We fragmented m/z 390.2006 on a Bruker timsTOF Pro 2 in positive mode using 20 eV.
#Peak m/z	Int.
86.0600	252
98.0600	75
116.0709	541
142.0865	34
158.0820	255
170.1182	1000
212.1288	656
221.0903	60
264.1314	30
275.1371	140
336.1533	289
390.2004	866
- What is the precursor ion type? [M+H]+
- Candidate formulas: C21H28FN3OS (-1.0 ppm), C18H26F3N3O3 (+1.8 ppm), C17H34ClF2NO2S (-8.6 ppm); 76 CHNOPSFCl formulas within 10 ppm
- What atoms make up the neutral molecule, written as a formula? C18H26F3N3O3
- Main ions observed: 336.1533 C14H21F3N3O3+, 212.1288 C11H18NO3+, 170.1182 C9H16NO2+, 158.0820 C7H12NO3+, 116.0709 C5H10NO2+
- If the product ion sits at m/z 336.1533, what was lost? C4H6
- Structure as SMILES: Cc1nn(CC(F)(F)F)c(C)c1C1COCCN1C(=O)CCOCC1CC1
- What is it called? 3-(cyclopropylmethoxy)-1-{3-[3,5-dimethyl-1-(2,2,2-trifluoroethyl)-1H-pyrazol-4-yl]morpholin-4-yl}propan-1-one
